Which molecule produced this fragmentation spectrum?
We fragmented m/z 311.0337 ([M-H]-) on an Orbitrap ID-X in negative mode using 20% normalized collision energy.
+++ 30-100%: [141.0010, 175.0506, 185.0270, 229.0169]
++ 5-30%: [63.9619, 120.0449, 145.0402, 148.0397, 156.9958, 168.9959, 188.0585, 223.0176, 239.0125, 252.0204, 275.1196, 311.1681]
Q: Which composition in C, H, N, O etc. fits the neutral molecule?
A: C12H12N2O6S
Q: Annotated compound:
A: 2-ethoxy-5-[(1,2-oxazol-4-yl)sulfamoyl]benzoic acid
Q: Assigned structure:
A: c1(C(=O)O)cc(S(=O)(=O)Nc2cnoc2)ccc1OCC
